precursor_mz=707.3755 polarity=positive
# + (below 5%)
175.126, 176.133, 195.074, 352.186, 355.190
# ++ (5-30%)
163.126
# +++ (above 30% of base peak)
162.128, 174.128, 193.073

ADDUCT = [2M+H]+
FORMULA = C19H23N5O2
FRAGMENTS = 193.073 C8H9N4O2+, 174.128 C12H16N+, 162.128 C11H16N+
GROUPS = tertiary amine; benzene ring; imidazole; pyrimidine
SMILES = c1ccc2c(c1)CCN(Cc1nc3c(=O)n(C)c(=O)n(C)c3[nH]1)CCC2
INSTRUMENT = Bruker timsTOF Pro 2
COLLISION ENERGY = 60 eV
CCS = 256.6
